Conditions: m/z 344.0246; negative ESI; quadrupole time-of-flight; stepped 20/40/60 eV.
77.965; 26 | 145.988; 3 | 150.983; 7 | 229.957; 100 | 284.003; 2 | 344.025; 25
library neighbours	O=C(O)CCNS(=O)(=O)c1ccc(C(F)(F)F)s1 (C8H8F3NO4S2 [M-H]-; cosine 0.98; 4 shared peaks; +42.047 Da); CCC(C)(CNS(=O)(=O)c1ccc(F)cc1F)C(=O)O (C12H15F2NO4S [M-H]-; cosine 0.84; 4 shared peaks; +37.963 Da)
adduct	[M-H]-
formula	C11H14F3NO4S2
rdbe	4
smiles	CC(C)C(CC(=O)O)NS(=O)(=O)c1ccc(C(F)(F)F)s1
